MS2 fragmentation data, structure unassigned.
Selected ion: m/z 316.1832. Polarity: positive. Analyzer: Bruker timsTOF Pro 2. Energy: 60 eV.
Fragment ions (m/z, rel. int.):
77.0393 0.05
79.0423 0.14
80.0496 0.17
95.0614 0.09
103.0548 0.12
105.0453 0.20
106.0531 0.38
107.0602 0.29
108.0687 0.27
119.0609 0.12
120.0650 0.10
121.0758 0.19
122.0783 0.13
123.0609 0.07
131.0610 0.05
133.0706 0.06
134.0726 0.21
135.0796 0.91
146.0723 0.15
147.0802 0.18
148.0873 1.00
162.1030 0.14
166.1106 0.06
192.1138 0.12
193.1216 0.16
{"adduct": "[M+H]+", "neutral_mass": "315.1747", "fragments": "148.0873 C8H10N3+; 107.0602 C6H7N2+; 106.0531 C6H6N2+", "formula": "C18H22FN3O", "smiles": "Cc1nc(N2CCOCC2)ccc1NC(C)c1ccccc1F", "name": "N-[1-(2-fluorophenyl)ethyl]-2-methyl-6-(morpholin-4-yl)pyridin-3-amine"}
